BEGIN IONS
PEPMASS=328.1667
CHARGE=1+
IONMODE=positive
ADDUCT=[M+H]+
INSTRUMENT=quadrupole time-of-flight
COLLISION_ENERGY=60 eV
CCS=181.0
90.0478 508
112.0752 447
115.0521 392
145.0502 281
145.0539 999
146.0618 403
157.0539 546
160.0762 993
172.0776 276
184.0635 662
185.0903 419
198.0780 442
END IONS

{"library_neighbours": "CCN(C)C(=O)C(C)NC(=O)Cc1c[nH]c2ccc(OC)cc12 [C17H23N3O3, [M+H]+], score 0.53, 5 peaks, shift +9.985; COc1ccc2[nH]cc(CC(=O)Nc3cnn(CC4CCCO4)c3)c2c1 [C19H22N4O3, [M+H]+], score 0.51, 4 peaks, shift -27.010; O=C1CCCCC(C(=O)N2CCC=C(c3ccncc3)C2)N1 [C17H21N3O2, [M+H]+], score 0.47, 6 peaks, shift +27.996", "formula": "C18H21N3O3", "smiles": "N1(C(=O)Cc2c[nH]c3ccc(OC)cc23)CCN(C(=O)C2CC2)C1", "name": "1-(3-cyclopropanecarbonylimidazolidin-1-yl)-2-(5-methoxy-1H-indol-3-yl)ethan-1-one"}
